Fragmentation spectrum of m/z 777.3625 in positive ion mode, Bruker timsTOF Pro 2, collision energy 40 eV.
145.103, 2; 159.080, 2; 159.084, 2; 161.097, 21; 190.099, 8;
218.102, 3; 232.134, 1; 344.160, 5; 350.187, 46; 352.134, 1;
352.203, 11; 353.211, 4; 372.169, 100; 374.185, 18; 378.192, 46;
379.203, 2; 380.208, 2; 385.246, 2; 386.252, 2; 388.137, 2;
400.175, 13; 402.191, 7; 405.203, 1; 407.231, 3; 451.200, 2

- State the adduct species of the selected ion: [2M+Na]+
- Candidate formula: C21H23N5O2
- Contained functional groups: amide, methoxy, benzene ring
- Tentative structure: COc1cccc(C2CC(N(C)C(=O)Cn3nnc(-c4ccccc4)n3)C2)c1
